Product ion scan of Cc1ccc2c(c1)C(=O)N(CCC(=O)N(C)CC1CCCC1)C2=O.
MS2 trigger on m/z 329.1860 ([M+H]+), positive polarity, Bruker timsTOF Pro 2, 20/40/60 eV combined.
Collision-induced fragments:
strong (>30%): 216.0666 174.0558
medium (5-30%): 329.1869 147.0445 114.1288 91.0545
weak (<5%): 144.0446 119.0496
Ion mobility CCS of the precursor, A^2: 183.9
